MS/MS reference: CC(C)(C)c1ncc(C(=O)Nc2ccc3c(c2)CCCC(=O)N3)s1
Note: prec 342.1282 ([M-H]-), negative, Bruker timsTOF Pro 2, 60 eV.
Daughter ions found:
Large: 157.0409 [C9H5N2O-], 159.0563 [C9H7N2O-] | Medium: 147.0564 [C8H7N2O-], 173.0359 [C9H5N2O2-], 183.0571 [C11H7N2O-], 201.0677 [C11H9N2O2-] | Small: 140.0543 [C7H10NS-]
Collision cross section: 207.8
